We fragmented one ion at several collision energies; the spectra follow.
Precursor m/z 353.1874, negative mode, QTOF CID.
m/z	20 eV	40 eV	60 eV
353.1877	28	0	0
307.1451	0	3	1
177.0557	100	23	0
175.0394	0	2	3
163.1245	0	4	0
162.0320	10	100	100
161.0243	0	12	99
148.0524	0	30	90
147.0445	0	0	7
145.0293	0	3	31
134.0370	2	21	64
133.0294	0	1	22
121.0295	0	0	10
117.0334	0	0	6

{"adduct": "[M-H]-", "formula": "C21H26N2O3", "smiles": "COc1ccc2c(c1)CC(C(=O)Nc1ccc(CCN(C)C)cc1)CO2", "name": "N-{4-[2-(dimethylamino)ethyl]phenyl}-6-methoxy-3,4-dihydro-2H-1-benzopyran-3-carboxamide"}
